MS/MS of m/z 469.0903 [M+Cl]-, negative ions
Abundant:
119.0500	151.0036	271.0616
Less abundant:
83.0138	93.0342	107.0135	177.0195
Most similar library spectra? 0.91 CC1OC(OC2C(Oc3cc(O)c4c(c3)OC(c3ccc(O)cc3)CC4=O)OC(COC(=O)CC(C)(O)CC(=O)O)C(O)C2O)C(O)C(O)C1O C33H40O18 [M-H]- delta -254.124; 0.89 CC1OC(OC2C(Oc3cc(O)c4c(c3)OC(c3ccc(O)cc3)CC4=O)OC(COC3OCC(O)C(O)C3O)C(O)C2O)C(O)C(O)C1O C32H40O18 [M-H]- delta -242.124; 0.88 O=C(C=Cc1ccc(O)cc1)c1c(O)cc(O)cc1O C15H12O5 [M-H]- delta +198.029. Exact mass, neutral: 434.1213. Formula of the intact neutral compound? C21H22O10. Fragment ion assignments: 271.0616 C15H11O5-, 151.0036 C7H3O4-, 119.0500 C8H7O-. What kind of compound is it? Flavonoid glycosides. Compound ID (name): Prunin. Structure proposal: O=C1CC(c2ccc(O)cc2)Oc2cc(OC3OC(CO)C(O)C(O)C3O)cc(O)c21. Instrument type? Orbitrap ID-X. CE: NCE 60%.
